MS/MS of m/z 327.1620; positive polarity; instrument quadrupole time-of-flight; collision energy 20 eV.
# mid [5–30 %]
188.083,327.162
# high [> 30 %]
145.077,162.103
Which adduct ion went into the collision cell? [M+H]+. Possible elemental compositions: C18H19FN4O (+1.3 ppm), C18H27FS2 (+2.8 ppm), C19H28Cl2 (-6.4 ppm); 41 CHNOPSFCl formulas within 10 ppm. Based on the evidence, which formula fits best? C18H19FN4O. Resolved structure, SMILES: n1c(CNC(=O)NCCc2ccc(F)cc2)cn2ccc(C)cc12.
